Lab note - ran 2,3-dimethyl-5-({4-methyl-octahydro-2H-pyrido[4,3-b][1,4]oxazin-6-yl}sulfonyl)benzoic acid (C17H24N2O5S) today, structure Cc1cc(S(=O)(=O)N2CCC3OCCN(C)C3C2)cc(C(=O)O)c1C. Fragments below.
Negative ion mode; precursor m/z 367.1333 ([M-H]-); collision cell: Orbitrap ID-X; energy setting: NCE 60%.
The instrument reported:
63.9620   100
64.9698   85
219.0809   39
